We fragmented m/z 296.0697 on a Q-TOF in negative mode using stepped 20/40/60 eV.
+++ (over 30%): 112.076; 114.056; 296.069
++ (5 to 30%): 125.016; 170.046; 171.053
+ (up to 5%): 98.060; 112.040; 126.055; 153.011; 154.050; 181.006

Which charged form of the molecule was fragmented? [M-H]-. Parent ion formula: C14H15ClNO4-. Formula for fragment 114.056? C5H8NO2-. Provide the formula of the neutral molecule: C14H16ClNO4. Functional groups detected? carboxylic acid; amide; benzene ring; pyrrolidine; aryl chloride. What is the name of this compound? 1-{2-[(2-chlorophenyl)methoxy]acetyl}pyrrolidine-2-carboxylic acid. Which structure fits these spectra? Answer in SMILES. O=C(O)C1CCCN1C(=O)COCc1ccccc1Cl.
